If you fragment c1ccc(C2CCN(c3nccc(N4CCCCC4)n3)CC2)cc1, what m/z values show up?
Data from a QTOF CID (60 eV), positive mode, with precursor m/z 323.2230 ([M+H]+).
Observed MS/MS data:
# Big peaks (30-100%)
162.1037 [C9H12N3+]; 191.1300 [C10H15N4+]; 217.1455 [C12H17N4+]
# Mid-size peaks (5-30%)
91.0550 [C7H7+]; 108.0574 [C5H6N3+]; 115.0552 [C9H7+]; 117.0705 [C9H9+]; 135.0691 [C6H7N4+]; 145.0770 [C9H9N2+]; 149.0833 [C7H9N4+]; 293.1772 [C18H21N4+]; 323.2242 [C20H27N4+]
CCS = 186.6
